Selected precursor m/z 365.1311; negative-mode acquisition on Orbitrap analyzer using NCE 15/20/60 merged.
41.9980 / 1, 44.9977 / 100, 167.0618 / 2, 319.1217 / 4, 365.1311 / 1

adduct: [M+HCOO]-
candidate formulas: C14H22ClF5 (-0.4 ppm), C17H18F2N2O2 (-2.3 ppm), C12H24N4O2S2 (-3.7 ppm); 22 CHNOPSFCl formulas within 5 ppm
formula: C17H18F2N2O2
rdbe: 9
smiles: COC(CNC(=O)NCc1ccc(F)cc1)c1cccc(F)c1
